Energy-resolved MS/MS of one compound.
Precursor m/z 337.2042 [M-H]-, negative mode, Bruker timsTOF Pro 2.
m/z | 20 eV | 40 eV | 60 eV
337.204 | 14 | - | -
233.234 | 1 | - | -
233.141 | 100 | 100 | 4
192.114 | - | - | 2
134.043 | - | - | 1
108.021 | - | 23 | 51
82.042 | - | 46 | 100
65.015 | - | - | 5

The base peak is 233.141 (C12H17N4O-) when the collision energy is low and 82.042 (C3H4N3-) when it is high.
1. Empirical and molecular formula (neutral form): C20H26N4O
2. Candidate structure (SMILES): O=C(Nc1ccnn1CCc1ccccc1)C1CC1C1CCNCC1
